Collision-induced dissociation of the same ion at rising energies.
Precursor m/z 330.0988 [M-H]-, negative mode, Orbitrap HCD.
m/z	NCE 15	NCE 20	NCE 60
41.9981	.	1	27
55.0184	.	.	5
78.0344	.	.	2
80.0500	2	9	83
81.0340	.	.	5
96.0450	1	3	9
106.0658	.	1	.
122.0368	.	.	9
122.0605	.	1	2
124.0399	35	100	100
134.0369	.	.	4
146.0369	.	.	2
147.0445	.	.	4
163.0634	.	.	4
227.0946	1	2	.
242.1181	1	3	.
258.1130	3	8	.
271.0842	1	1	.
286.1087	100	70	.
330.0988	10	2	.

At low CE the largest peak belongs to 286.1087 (C16H16NO4-); by high CE, 124.0399 (C6H6NO2-) is largest.
fragments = 286.1087 C16H16NO4-; 124.0399 C6H6NO2-; 80.0500 C5H6N-; 41.9981 CNO-
formula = C17H17NO6
smiles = COc1cccc2c1OCC(NC(=O)c1cc(C)c(C(=O)O)o1)C2
